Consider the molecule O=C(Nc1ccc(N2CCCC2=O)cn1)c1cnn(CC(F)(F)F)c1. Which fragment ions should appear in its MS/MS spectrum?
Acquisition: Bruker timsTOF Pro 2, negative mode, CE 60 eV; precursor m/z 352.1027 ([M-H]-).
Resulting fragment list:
68.9949(16%) = CF3-
68.9971(8%)
82.0094(22%)
89.0140(30%) = C5HN2-
107.0483(27%)
109.0214(100%)
120.0566(4%) = C6H6N3-
127.9947(23%)
128.0002(5%)
129.0256(5%) = C5H3F2N2-
129.0285(5%)
133.0795(6%)
134.0360(6%) = C6H4N3O-
148.0507(4%) = C7H6N3O-
149.0366(5%)
176.0834(67%) = C9H10N3O-
